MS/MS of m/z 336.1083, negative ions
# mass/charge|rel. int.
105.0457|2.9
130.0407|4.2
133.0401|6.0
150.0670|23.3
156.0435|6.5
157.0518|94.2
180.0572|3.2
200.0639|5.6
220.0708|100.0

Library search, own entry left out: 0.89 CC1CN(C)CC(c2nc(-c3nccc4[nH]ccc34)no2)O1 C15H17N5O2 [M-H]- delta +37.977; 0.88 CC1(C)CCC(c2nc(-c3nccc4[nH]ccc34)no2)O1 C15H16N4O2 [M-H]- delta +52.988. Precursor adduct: [M-H]-. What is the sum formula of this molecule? C15H14F3N5O. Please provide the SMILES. FC(F)(F)CN1CCC(c2nc(-c3nccc4[nH]ccc34)no2)C1. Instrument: Bruker timsTOF Pro 2. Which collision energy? 40 eV. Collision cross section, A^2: 179.7.
